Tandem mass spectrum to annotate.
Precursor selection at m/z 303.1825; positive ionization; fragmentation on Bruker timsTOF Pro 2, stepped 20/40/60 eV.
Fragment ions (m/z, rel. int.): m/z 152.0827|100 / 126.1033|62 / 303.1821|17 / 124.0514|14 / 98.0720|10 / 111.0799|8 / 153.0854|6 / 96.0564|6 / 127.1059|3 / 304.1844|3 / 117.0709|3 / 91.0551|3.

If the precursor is [M+H]+, then M = 303.1825 - 1.0073 = 302.1752 Da.
Got 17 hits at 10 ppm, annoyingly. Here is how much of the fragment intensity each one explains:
C13H23FN4O3 -0.6 ppm, 94%
C9H22N10S +0.9 ppm, 94%
C16H22N4O2 +3.1 ppm, 94%
Tie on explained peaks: C16H22N4O2 vs C9H22N10S. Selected C16H22N4O2 at +3.1 ppm, RDBE 8.
Consistent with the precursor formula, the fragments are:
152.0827 C7H10N3O+, loss of C9H13NO
126.1033 C6H12N3+, loss of C10H11NO2
124.0514 C5H6N3O+, loss of C11H17NO
98.0720 C4H8N3+, loss of C12H15NO2
96.0564 C4H6N3+, loss of C12H17NO2
Interpreted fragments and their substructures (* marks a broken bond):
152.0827 *C(=O)Nc1cc(CC)nn1C
126.1033 *Nc1cc(CC)nn1C
124.0514 *C(=O)Nc1cc(*)nn1C
98.0720 *Nc1cc(*)nn1C
Annotation: CCc1cc(NC(=O)NC(CO)Cc2ccccc2)n(C)n1, C16H22N4O2
